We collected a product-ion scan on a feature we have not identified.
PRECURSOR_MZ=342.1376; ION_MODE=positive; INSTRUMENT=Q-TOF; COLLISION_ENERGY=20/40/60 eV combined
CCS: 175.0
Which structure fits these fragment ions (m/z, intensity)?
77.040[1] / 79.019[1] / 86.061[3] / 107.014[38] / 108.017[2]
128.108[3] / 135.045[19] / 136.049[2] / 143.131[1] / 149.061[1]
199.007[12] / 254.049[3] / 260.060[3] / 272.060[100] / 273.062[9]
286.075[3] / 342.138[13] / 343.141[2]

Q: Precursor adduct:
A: [M+H]+
Q: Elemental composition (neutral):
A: C16H23NO5S
Q: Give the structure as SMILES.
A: c1(S(=O)(=O)N2CCOC(C(C)(C)C)C2)cccc2c1OCCO2
Q: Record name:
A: 2-tert-butyl-4-(2,3-dihydro-1,4-benzodioxine-5-sulfonyl)morpholine
